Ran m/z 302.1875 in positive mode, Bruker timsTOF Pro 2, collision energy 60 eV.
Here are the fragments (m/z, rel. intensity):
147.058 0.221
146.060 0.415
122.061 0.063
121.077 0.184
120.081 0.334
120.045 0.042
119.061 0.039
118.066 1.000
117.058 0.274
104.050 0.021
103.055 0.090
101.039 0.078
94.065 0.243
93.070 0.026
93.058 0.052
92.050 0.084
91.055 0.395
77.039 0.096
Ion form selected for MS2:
[M+H]+
Chemical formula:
C17H23N3O2
Propose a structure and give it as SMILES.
c1cc(NC2CCCC(C)C2)ccc1C1CC(=O)NC(=O)N1
